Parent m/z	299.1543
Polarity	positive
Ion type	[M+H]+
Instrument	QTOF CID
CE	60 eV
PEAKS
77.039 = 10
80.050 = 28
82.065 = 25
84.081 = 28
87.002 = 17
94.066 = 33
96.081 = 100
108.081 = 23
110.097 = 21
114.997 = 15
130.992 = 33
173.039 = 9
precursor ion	C13H23N4O2S+
diagnostic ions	84.081 = tetrahydropyridinium (piperidine type)
formula	C13H22N4O2S
rdbe	5
smiles	CC(C)n1cnc(S(=O)(=O)N2CCCC3CNCC32)c1
